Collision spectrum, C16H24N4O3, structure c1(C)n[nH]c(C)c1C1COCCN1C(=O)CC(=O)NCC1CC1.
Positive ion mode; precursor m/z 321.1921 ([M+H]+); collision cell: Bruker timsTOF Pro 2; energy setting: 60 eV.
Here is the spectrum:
INTENSE	110.0843 [C6H10N2+], 112.0400 [C5H6NO2+], 139.0872 [C7H11N2O+]
MODERATE	68.9978 [C3HO2+], 80.0499 [C5H6N+], 86.0605 [C4H8NO+], 94.0660 [C6H8N+], 95.0612 [C5H7N2+], 98.0609 [C5H8NO+], 109.0768 [C6H9N2+], 111.0921 [C6H11N2+], 121.0768 [C7H9N2+], 123.0913 [C7H11N2+], 129.0660 [C5H9N2O2+]
FAINT	96.0688 [C5H8N2+], 138.0797 [C7H10N2O+]
Collision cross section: 174.0
